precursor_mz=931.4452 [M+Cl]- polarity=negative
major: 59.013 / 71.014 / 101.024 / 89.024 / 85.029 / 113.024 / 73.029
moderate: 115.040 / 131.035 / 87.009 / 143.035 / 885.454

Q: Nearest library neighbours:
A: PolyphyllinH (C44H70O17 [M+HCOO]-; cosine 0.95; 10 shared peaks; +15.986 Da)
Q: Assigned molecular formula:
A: C46H72O17
Q: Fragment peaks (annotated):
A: 115.040 C5H7O3-, 113.024 C5H5O3-, 101.024 C4H5O3-, 89.024 C3H5O3-, 85.029 C4H5O2-, 73.029 C3H5O2-, 71.014 C3H3O2-, 59.013 C2H3O2-
Q: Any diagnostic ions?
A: 113.024 = hexuronic-acid or hexose ring fragment; 59.013 = acetate or sugar cross-ring ion
Q: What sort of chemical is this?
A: Steroids and steroid derivatives
Q: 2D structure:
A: CC(=O)OC1CC2=CCC3C4CC5OC6(CCC(C)CO6)C(C)C5C4(C)CCC3C2(C)C(OC2OC(C)C(O)C(OC3OCC(O)C(O)C3O)C2OC2OC(C)C(O)C(O)C2O)C1
Q: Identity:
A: ophiopojaponin C
Q: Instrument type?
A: Orbitrap ID-X
Q: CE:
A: NCE 15/20/60 merged
